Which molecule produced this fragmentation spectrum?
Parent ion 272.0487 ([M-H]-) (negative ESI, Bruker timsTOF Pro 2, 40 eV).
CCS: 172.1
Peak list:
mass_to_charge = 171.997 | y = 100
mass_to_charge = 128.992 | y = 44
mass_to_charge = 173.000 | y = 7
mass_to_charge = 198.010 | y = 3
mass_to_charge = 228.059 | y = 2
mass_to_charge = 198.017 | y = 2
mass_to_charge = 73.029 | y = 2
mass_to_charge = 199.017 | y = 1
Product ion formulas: 171.997 C7H4ClFNO-, 128.992 C6H3ClF-
What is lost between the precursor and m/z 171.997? C5H8O2
Composition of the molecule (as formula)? C12H13ClFNO3
Rings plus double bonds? 6
Which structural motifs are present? carboxylic acid, amide, benzene ring, aryl fluoride, aryl chloride
SMILES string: CC(NC(=O)c1ccc(F)c(Cl)c1)C(C)C(=O)O
